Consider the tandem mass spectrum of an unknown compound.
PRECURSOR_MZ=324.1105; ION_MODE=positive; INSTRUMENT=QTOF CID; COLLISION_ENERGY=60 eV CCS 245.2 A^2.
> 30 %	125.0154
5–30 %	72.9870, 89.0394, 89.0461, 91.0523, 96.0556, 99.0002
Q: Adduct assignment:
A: [M+H]+
Q: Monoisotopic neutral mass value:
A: 323.1037
Q: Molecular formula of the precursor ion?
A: C15H19ClN3O3+
Q: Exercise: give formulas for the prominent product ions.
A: 125.0154 C7H6Cl+, 99.0002 C5H4Cl+, 96.0556 C4H6N3+, 91.0523 C7H7+, 89.0394 C7H5+
Q: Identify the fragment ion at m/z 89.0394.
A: C7H5+
Q: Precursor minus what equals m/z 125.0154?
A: C8H13N3O3
Q: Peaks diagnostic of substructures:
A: 125.0154 = chlorobenzyl; 91.0523 = benzyl/tropylium
Q: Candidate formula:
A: C15H18ClN3O3
Q: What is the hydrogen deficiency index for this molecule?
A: 8
Q: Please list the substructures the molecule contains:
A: lactam; methoxy; urea; benzene ring; aryl chloride
Q: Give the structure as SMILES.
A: COc1ccc(Cl)cc1CNC(=O)N1CC(=O)N(C2CC2)C1
Q: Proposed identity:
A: N-[(5-chloro-2-methoxyphenyl)methyl]-3-cyclopropyl-4-oxoimidazolidine-1-carboxamide
